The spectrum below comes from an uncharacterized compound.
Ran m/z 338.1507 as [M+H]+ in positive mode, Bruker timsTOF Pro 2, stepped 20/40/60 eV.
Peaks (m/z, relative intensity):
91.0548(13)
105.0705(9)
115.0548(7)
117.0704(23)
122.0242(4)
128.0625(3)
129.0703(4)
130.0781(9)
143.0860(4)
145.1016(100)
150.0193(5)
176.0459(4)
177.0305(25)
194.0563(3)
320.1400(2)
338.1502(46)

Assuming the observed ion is [M+H]+, M is 338.1507 - 1.0073 = 337.1434 Da.
49 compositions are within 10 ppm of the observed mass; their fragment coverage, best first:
C19H19N3O3 +2.3 ppm, 100%
C16H20FN3O4 -1.1 ppm, 99%
C16H23N3O3S -7.7 ppm, 99%
C12H19N9OS +0.3 ppm, 95%
Parsimony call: C19H19N3O3 (+2.3 ppm, RDBE 12) beats C16H20FN3O4, which covers the fragments equally but needs more heteroatom kinds.
My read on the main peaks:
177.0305 C8H5N2O3+, loss of C11H15N
176.0459 C8H6N3O2+, loss of C11H14O
145.1016 C11H13+, loss of C8H7N3O3
143.0860 C11H11+, loss of C8H9N3O3
130.0781 C10H10+, loss of C9H10N3O3
117.0704 C9H9+, loss of C10H11N3O3
115.0548 C9H7+, loss of C10H13N3O3
105.0705 C8H9+, loss of C11H11N3O3
91.0548 C7H7+, loss of C12H13N3O3; benzyl/tropylium
The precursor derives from 6-methyl-4-oxo-N-[(1,2,3,4-tetrahydronaphthalen-1-yl)methyl]-3H,4H-furo[2,3-d]pyrimidine-5-carboxamide (C19H19N3O3), SMILES [nH]1cnc2oc(C)c(C(=O)NCC3CCCc4ccccc43)c2c1=O.
